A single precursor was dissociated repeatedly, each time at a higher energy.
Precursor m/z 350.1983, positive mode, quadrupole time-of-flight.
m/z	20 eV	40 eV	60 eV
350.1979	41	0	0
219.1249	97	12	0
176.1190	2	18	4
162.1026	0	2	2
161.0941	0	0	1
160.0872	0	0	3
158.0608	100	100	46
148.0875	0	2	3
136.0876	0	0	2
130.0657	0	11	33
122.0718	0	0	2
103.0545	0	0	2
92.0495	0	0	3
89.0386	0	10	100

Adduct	[M+H]+
Fragments	219.1249 C11H15N4O+, 176.1190 C10H14N3+, 158.0608 C10H8NO+, 130.0657 C9H8N+
Formula	C20H23N5O
Name	2-[4-(5-cyclopropyl-1H-1,2,4-triazol-3-yl)piperidine-1-carbonyl]-1-methyl-1H-indole
Smiles	Cn1c(C(=O)N2CCC(c3n[nH]c(C4CC4)n3)CC2)cc2ccccc21
